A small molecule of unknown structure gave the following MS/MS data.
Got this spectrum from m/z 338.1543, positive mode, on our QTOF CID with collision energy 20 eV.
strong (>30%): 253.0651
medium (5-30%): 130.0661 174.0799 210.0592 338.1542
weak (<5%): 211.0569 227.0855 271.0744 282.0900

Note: [M+H]+ assumed; M = 338.1543 - 1.0073 = 337.1470 Da.
46 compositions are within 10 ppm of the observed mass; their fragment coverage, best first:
C16H23N3O3S +3.0 ppm, 97%
C13H24FN3O4S -0.4 ppm, 95%
C14H17F2N7O +2.3 ppm, 95%
C10H24N7O2PS +6.1 ppm, 95%
C11H18F3N7O2 -1.1 ppm, 94%
Final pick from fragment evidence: C16H23N3O3S, at +3.0 ppm, RDBE 7.
Candidate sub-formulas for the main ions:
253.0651 C11H13N2O3S+, loss of C5H11N
210.0592 C10H12NO2S+, loss of C6H12N2O
174.0799 C10H10N2O+, loss of C6H14NO2S
130.0661 C9H8N+, loss of C7H16N2O3S
Name: 5-methanesulfonamido-N-(3-methylbut-2-en-1-yl)-1,2,3,4-tetrahydroisoquinoline-2-carboxamide; Formula: C16H23N3O3S; SMILES: C(C=C(C)C)NC(=O)N1CCc2c(cccc2NS(C)(=O)=O)C1
